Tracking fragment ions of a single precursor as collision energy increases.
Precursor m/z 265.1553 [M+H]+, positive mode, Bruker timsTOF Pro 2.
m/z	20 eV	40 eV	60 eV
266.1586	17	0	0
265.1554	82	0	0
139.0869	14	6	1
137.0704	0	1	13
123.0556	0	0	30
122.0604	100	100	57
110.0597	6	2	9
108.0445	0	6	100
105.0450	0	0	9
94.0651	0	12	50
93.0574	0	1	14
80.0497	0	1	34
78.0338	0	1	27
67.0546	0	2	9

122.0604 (C7H8NO+) is most intense at low collision energy but is overtaken by 108.0445 (C6H6NO+) at high collision energy.
Fragment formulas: 139.0869 C7H11N2O+; 137.0704 C7H9N2O+; 123.0556 C6H7N2O+; 122.0604 C7H8NO+; 108.0445 C6H6NO+; 94.0651 C6H8N+; 93.0574 C6H7N+; 80.0497 C5H6N+
Molecular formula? C14H20N2O3
Give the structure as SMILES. O=C(NCc1ccc(OC)nc1)C1CCCOC1C
